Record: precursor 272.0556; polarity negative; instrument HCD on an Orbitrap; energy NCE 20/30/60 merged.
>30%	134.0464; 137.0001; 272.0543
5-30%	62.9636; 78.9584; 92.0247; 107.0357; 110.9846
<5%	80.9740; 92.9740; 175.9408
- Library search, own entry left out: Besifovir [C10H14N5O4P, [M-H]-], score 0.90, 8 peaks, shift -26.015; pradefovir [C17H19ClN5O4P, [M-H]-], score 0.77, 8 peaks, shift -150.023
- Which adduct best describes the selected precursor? [M-H]-
- Give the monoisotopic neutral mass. 273.0627
- Which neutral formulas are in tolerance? C8H12N5O4P (+0.7 ppm), C9H20ClNO2S2 (+1.8 ppm), C8H20NO3PS2 (+2.4 ppm), C10H7F4N5 (-3.2 ppm); 13 CHNOPSFCl formulas within 5 ppm
- Molecular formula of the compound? C8H12N5O4P
- Assign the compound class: Imidazopyrimidines / Purines and purine derivatives
- Substance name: Adefovir
- SMILES: Nc1ncnc2c1ncn2CCOCP(=O)(O)O
